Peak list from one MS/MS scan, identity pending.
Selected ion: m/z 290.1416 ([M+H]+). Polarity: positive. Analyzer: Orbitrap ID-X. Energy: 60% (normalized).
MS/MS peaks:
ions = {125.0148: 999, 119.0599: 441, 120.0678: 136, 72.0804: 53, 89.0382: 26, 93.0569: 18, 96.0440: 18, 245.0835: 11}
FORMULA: C16H20ClN3
NAME: Chloropyramine
SMILES: c1cc(CN(CCN(C)C)c2ccccn2)ccc1Cl
